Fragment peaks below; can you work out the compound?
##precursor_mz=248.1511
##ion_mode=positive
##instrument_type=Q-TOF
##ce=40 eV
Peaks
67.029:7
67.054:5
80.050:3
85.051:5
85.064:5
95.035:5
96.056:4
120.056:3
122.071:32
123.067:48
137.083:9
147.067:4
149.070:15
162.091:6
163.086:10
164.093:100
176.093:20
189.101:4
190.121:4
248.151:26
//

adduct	[M+H]+
neutral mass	247.1433
precursor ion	C12H18N5O+
formula	C12H17N5O
smiles	n12ncnc1nc(CC)cc2N1CCCC1CO
